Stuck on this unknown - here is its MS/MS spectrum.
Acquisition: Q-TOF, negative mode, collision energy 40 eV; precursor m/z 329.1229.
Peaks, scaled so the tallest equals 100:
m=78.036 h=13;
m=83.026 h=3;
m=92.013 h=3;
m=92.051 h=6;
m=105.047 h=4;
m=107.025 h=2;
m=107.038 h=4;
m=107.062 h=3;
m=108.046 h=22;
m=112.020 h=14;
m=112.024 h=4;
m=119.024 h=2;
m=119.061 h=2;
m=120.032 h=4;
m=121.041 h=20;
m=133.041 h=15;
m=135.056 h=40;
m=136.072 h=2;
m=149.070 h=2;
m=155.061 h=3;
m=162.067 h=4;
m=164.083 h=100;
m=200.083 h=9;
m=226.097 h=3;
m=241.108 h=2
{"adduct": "[M-H]-", "formula": "C14H17F3N4O2", "smiles": "C1(C(N)=O)CN(CC(=O)NCc2cccnc2)CC1C(F)(F)F"}
